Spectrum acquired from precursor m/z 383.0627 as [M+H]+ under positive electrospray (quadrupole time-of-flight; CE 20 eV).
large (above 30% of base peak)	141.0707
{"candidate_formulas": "C20H12ClF5 (+1.7 ppm), C20H15ClN2O2S (+3.0 ppm), C10H19Cl2F2N4O3P (+3.8 ppm), C22H10N2O5 (-9.3 ppm); 200 CHNOPSFCl formulas within 10 ppm", "formula": "C20H15ClN2O2S", "fragments": "141.0707 C11H9+", "smiles": "O=S(Cc1nc(-c2ccccc2Cl)no1)Cc1cccc2ccccc12"}
